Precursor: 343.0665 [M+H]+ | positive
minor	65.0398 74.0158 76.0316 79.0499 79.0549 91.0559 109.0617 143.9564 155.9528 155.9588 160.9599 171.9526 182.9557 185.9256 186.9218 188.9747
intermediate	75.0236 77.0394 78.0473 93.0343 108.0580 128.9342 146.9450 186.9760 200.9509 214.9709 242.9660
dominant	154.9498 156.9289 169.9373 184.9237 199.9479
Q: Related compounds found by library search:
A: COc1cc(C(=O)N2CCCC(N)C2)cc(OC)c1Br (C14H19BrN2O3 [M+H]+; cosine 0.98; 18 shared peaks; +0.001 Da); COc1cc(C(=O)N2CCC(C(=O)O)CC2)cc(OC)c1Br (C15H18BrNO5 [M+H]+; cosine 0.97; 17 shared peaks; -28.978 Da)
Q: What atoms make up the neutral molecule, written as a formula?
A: C14H19BrN2O3
Q: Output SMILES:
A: COc1cc(C(=O)N(C)C2CCNC2)cc(OC)c1Br
Q: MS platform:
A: Bruker timsTOF Pro 2
Q: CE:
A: 60 eV
Q: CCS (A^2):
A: 178.9
